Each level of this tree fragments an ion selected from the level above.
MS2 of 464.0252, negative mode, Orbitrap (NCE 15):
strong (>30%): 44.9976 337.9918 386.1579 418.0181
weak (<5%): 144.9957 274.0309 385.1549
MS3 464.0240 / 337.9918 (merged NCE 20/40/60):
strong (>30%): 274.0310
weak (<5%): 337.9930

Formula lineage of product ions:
C17H19ClNO8S2-, minus C6H6O3 gives C11H13ClNO5S2-
{"adduct": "[M+HCOO]-", "formula": "C16H18ClNO6S2", "smiles": "COc1ccc(S(=O)(=O)N2CCC(S(=O)(=O)Cc3ccco3)C2)cc1Cl"}
